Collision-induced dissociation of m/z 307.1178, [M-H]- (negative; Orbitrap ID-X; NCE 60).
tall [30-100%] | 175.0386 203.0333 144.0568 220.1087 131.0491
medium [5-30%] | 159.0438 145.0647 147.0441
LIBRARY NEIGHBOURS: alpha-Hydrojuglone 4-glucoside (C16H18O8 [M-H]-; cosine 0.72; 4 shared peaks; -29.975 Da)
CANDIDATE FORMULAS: C11H20F4O5 (+1.3 ppm), C13H12N10 (+1.4 ppm), C9H17FN6O5 (+2.0 ppm), C7H19F3N6O2S (+2.7 ppm), C16H20O6 (-3.0 ppm); 16 CHNOPSFCl formulas within 5 ppm
FORMULA: C16H20O6
PRECURSOR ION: C16H19O6-
FRAGMENTS: 220.1087 C13H16O3-; 203.0333 C11H7O4-; 175.0386 C10H7O3-; 144.0568 C10H8O-; 131.0491 C9H7O-
SMILES: COCCOCCc1c(C)c2cc(OC)c(O)cc2oc1=O
